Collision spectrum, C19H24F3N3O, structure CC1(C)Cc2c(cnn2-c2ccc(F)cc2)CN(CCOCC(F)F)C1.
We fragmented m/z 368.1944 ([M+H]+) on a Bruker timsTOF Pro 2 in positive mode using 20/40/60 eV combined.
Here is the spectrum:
mz = [368.195,245.145,189.083,174.059,172.056,169.077,162.072,161.064,148.056,135.048,115.055,84.081];
intensity = [1.000,0.075,0.654,0.164,0.113,0.052,0.276,0.042,0.064,0.054,0.052,0.045];
annotation = ["C19H25F3N3O+","C15H18FN2+","","C10H7FN2+","C11H7FN+","","","","","","","C5H10N+"]
Collision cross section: 183.2
